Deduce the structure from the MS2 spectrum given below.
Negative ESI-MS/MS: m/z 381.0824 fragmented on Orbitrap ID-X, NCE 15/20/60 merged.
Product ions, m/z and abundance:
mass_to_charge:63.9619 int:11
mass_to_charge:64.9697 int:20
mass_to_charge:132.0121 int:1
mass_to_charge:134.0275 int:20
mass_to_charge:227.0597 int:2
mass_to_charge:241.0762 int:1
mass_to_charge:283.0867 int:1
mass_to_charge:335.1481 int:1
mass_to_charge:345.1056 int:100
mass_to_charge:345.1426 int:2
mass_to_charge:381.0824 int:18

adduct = [M+Cl]-
neutral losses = ClH (hydrogen chloride) to 345.1056
formula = C13H22N4O3S2
smiles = CSCC(C)(O)CNc1ccc(S(=O)(=O)NCC2CC2)nn1
